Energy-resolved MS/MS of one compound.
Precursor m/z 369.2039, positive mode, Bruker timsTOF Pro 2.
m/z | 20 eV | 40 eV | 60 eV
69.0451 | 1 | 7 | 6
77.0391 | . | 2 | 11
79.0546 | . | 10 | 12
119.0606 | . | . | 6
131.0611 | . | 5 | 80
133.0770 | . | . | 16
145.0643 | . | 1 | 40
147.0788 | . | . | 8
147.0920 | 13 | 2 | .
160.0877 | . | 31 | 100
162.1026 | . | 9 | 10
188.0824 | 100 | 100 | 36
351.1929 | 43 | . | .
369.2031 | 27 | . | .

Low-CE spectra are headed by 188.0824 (C10H10N3O+); high-CE spectra are headed by 160.0877 (C9H10N3+).
1. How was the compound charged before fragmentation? [M+H]+
2. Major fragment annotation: 351.1929 C19H23N6O+; 188.0824 C10H10N3O+; 162.1026 C9H12N3+; 160.0877 C9H10N3+; 147.0920 C9H11N2+; 133.0770 C8H9N2+; 131.0611 C8H7N2+; 79.0546 C6H7+
3. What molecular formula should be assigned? C19H24N6O2
4. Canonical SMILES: CN(C)c1nc2cc(C(=O)NC3CC(Cn4cccn4)CC3O)ccc2[nH]1
